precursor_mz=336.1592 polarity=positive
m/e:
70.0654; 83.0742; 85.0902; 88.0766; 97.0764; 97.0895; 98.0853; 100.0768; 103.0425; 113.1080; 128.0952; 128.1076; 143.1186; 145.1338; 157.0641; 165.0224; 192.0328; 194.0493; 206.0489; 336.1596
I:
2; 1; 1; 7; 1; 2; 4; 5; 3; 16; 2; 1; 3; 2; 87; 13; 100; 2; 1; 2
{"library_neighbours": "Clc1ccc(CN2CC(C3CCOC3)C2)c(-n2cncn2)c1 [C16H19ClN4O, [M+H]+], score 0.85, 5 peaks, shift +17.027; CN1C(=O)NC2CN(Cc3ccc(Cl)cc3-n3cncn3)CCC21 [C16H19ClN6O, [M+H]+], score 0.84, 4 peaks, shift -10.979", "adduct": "[M+H]+", "formula": "C16H22ClN5O", "smiles": "CC1CN(CCO)CCN1Cc1ccc(Cl)cc1-n1cncn1", "instrument": "Bruker timsTOF Pro 2", "collision_energy": "40 eV", "ccs": "178.2"}
